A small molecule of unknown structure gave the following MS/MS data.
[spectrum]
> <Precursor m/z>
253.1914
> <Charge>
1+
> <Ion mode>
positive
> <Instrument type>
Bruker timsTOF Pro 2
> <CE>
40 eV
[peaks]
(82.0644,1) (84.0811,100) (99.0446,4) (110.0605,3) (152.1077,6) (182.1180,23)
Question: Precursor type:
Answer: [M+H]+
Question: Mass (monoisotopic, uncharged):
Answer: 252.1838
Question: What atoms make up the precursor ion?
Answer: C14H25N2O2+
Question: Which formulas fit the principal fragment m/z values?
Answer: 182.1180 C10H16NO2+, 152.1077 C9H14NO+, 99.0446 C5H7O2+, 84.0811 C5H10N+
Question: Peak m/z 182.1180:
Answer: C10H16NO2+
Question: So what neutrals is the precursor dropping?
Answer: C4H9N (pyrrolidine) to 182.1180
Question: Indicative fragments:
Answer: 84.0811 = tetrahydropyridinium (piperidine type)
Question: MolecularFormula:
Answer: C14H24N2O2
Question: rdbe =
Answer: 4
Question: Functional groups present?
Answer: amide; tertiary amine; piperidine; pyrrolidine
Question: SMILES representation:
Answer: O=C(C1CCOC1)N1CCCC(N2CCCC2)C1
